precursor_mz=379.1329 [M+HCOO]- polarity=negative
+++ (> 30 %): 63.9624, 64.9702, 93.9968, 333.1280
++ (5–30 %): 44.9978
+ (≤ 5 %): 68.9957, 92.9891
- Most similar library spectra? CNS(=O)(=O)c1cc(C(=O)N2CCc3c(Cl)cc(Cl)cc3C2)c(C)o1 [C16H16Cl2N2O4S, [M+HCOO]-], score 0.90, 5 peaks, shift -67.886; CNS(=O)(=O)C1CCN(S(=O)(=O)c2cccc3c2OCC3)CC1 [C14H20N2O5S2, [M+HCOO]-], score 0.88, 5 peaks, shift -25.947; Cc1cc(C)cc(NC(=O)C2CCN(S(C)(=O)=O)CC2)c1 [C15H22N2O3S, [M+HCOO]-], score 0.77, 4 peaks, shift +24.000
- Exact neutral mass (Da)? 334.1351
- What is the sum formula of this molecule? C17H22N2O3S
- Fragment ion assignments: 333.1280 C17H21N2O3S-, 93.9968 CH4NO2S-, 64.9702 HO2S-, 63.9624 O2S-
- Give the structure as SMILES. CNS(=O)(=O)C1CCN(C(=O)c2ccc3c(c2)CCC=C3)CC1
- Which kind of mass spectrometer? Orbitrap ID-X, MSn scans merged into one pseudo-MS2
- Collision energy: stepped or merged NCE 15/20/40/60
